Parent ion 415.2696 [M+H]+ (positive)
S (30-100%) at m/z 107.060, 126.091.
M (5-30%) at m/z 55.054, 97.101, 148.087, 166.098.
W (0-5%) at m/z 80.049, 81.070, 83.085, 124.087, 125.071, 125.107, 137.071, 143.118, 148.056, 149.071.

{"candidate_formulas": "C23H34N4O3 (-1.9 ppm), C15H36ClFN8O2 (-2.5 ppm), C16H40ClN6O2P (-3.8 ppm), C20H35FN4O4 (-4.6 ppm), C19H30N10O (+4.6 ppm); 29 CHNOPSFCl formulas within 5 ppm", "formula": "C23H34N4O3", "smiles": "C1CC(C(=O)NCc2ccc(NC(C)=O)nc2)CCC1NC(=O)CC1CCCCC1", "instrument": "Orbitrap ID-X", "collision_energy": "60% (normalized)"}
